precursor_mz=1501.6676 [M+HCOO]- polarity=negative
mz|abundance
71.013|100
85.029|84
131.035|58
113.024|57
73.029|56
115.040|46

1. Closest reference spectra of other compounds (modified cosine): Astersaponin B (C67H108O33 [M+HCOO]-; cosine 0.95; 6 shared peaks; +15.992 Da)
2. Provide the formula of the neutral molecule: C67H108O34
3. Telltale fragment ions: 113.024 = hexuronic-acid or hexose ring fragment
4. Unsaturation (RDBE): 14
5. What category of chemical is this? Lipids and lipid-like molecules > Prenol lipids > Terpene glycosides
6. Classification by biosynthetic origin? Terpenoids / Triterpenoids
7. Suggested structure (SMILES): OC1CC2(C)C(CCC3(C)C2CC=C2C4CC(C)(C)CCC4(C(=O)OC4OCC(O)C(O)C4OC4OC(C)C(OC5OCC(O)C(OC6OCC(O)C(O)C6O)C5O)C(OC5OCC(O)(CO)C5O)C4O)C(O)CC23C)C(C)(C)C1OC1OC(COC2OCC(O)C(O)C2O)C(O)C(O)C1O
8. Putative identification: Astersaponin A
9. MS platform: Orbitrap ID-X
10. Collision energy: NCE 15/20/60 merged
